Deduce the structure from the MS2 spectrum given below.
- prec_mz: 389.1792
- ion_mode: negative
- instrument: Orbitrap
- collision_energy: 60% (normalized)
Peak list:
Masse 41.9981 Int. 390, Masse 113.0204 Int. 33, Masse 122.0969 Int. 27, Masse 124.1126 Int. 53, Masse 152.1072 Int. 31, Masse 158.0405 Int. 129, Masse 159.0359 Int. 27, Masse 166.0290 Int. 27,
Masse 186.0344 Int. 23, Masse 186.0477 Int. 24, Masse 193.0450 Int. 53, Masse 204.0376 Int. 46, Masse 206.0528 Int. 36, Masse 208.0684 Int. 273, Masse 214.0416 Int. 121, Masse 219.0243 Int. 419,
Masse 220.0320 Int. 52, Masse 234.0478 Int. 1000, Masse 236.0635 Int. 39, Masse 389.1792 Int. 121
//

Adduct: [M-H]-
Neutral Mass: 390.1867
Precursor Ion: C20H23F2N4O2-
Fragments: 208.0684 C10H8F2N3-; 158.0405 C10H5FN-; 41.9981 CNO-
Diagnostic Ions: 41.9981 = cyanate
Formula: C20H24F2N4O2
Rdbe: 10
Groups: urea, benzene ring, piperidine, pyrazole, aryl fluoride
Smiles: Cn1nc(-c2ccc(F)cc2F)cc1NC(=O)N1CCCC2(CCOCC2)C1
